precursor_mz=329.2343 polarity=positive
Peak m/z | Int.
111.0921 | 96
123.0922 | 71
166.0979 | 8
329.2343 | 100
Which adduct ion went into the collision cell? [M+H]+. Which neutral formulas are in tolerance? C19H28N4O (+2.2 ppm), C18H33ClN2O (-3.4 ppm), C14H28F4N4 (+6.1 ppm), C16H32N4OS (-8.1 ppm); 13 CHNOPSFCl formulas within 10 ppm. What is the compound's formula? C19H28N4O. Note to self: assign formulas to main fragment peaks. 166.0979 C8H12N3O+; 123.0922 C7H11N2+; 111.0921 C6H11N2+. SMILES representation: Cc1nn(C)c(C)c1CNC(=O)NCc1ccccc1CC(C)C. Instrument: Bruker timsTOF Pro 2. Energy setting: 20 eV. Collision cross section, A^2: 183.5.
